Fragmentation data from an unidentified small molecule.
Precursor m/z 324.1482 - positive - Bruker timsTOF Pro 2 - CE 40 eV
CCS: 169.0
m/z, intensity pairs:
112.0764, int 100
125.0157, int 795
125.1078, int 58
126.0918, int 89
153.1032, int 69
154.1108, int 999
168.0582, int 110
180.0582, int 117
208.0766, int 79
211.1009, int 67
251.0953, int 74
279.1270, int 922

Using [M+H]+, the arithmetic 324.1482 - 1.0073 gives 323.1409 Da for M.
A 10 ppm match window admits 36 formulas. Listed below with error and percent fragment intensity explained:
C12H23FN3O4P -0.3 ppm, 92%
C11H19F2N5O4 +1.3 ppm, 73%
C16H22ClN3O2 +2.7 ppm, 98%
C15H22N3O3P +3.2 ppm, 98%
Tied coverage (C16H22ClN3O2 / C15H22N3O3P). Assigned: C16H22ClN3O2 | +2.7 ppm | RDBE 7
Formulas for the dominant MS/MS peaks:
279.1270 C15H20ClN2O+, loss of formamide (or NH3 + CO) (CH3NO)
251.0953 C13H16ClN2O+, loss of C3H7NO
180.0582 C10H11ClN+, loss of C6H12N2O2
168.0582 C9H11ClN+, loss of C7H12N2O2
154.1108 C8H14N2O+, loss of C8H9ClNO
153.1032 C8H13N2O+, loss of C8H10ClNO
126.0918 C7H12NO+, loss of C9H11ClN2O
125.0157 C7H6Cl+, loss of C9H17N3O2; chlorobenzyl
112.0764 C6H10NO+, loss of C10H13ClN2O
With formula C16H22ClN3O2, the structure that explains the spectrum is NC(=O)C1(N2CCN(Cc3ccccc3Cl)CC2)CCOC1.
